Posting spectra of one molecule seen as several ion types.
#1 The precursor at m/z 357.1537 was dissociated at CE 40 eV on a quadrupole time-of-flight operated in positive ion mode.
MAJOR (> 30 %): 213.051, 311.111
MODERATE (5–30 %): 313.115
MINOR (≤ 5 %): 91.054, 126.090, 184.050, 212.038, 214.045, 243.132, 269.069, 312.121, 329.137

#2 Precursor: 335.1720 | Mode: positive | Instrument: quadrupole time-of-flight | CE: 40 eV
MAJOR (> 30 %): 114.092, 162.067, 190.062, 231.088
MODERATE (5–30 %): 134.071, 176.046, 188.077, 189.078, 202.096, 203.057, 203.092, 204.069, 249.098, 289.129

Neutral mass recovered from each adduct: 334.1645 from 357.1537 as [M+Na]+; 334.1647 from 335.1720 as [M+H]+.
What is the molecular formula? C16H22N4O4. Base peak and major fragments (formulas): from the [M+Na]+ precursor, 311.111 C14H16N4NaO3+; 184.050 C10H6N3O+. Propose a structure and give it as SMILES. CCOC(=O)c1c(C)nn2c(=O)cc(CN3CCOCC3C)[nH]c12. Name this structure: ethyl 2-methyl-5-[(3-methylmorpholin-4-yl)methyl]-7-oxo-4H,7H-pyrazolo[1,5-a]pyrimidine-3-carboxylate.
